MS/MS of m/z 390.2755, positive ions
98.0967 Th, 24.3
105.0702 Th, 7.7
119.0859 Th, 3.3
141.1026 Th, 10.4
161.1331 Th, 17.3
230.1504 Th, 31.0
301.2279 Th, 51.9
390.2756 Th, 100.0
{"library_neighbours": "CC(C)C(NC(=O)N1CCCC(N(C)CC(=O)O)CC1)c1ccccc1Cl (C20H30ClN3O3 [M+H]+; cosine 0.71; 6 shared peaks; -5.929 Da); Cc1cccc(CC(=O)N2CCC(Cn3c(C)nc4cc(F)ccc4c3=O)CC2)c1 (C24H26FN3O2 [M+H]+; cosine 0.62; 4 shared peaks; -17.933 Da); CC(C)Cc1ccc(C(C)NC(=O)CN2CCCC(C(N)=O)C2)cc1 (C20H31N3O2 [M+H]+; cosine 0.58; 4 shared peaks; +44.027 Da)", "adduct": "[M+H]+", "neutral_mass": "389.2678", "formula": "C22H35N3O3", "smiles": "Cc1ccccc1C(NC(=O)N1CCCC(N(C)CC(=O)O)CC1)C(C)(C)C", "instrument": "Bruker timsTOF Pro 2", "collision_energy": "20 eV", "ccs": "197.2"}
